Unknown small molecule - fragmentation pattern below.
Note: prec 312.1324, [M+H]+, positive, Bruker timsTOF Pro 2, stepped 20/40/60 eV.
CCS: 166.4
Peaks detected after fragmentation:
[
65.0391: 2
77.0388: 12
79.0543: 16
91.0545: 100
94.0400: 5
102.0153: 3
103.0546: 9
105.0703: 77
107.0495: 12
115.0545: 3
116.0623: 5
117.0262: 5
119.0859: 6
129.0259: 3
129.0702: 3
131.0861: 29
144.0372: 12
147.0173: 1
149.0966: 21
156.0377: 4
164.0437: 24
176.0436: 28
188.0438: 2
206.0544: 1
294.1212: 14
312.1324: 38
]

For [M+H]+ the neutral molecule weighs 312.1324 - 1.0073 = 311.1251.
36 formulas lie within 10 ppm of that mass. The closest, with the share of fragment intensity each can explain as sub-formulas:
C10H14FN9O2 -1.0 ppm, 100%
C15H16F3N3O +1.9 ppm, 100%
C11H18N7O2P -2.7 ppm, 99%
C10H17N9OS -8.2 ppm, 100%
The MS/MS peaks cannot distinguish C15H16F3N3O from C10H14FN9O2. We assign C15H16F3N3O (+1.9 ppm error, RDBE 8).
Explained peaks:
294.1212 C15H15F3N3+, loss of water (H2O)
176.0436 C6H5F3N3+, loss of C9H12O
164.0437 C5H5F3N3+, loss of C10H12O
149.0966 C10H13O+, loss of C5H4F3N3
105.0703 C8H9+, loss of C7H8F3N3O
91.0545 C7H7+, loss of C8H10F3N3O; benzyl/tropylium
79.0543 C6H7+, loss of C9H10F3N3O
Compound: CC(c1ccccc1)C(CO)Nc1nccc(C(F)(F)F)n1; Formula: C15H16F3N3O
